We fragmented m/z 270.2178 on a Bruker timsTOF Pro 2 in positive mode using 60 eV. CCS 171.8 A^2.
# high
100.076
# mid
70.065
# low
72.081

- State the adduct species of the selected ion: [M+H]+
- Formulas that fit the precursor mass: C14H27N3O2 (+0.7 ppm), C7H24FN9O (+6.5 ppm), C12H26F3N3 (+9.8 ppm)
- Anyone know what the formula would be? C14H27N3O2
- Which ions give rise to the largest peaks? 100.076 C5H10NO+, 72.081 C4H10N+, 70.065 C4H8N+
- Are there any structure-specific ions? 100.076 = methylene-morpholinium
- Structure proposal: CC(C)CN1CCN(C(=O)CN2CCOCC2)CC1
